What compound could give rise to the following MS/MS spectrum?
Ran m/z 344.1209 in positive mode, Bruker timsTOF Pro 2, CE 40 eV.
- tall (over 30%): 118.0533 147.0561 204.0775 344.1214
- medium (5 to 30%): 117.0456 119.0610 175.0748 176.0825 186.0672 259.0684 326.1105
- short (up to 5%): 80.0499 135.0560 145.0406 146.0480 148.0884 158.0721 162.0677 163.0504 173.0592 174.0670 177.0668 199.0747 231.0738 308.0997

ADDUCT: [M+H]+
NEUTRAL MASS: 343.1132
PRECURSOR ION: C18H16F2N3O2+
FRAGMENTS: 326.1105 C18H14F2N3O+; 204.0775 C10H10N3O2+
NEUTRAL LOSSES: H2O (water) to 326.1105
FORMULA: C18H15F2N3O2
RDBE: 12
GROUPS: amide, alcohol, benzene ring, pyridine, pyrrolidine, imidazole, aryl fluoride
SMILES: O=C(c1ccc2nccn2c1)N1CC(O)CC1c1ccc(F)c(F)c1
NAME: 5-(3,4-difluorophenyl)-1-{imidazo[1,2-a]pyridine-6-carbonyl}pyrrolidin-3-ol
